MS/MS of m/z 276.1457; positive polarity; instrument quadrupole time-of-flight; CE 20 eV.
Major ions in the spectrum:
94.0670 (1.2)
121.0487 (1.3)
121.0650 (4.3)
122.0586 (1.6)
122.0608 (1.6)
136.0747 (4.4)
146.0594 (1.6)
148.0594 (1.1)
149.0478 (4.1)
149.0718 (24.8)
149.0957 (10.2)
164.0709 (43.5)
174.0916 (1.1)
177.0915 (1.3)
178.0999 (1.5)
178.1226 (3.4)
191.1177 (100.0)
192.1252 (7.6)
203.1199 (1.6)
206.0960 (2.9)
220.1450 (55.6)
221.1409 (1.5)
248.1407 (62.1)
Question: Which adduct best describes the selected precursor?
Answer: [M+H]+
Question: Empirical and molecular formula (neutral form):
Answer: C13H17N5O2
Question: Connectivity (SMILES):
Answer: CCCOc1ccc(NC(=O)Cn2cnnn2)c(C)c1
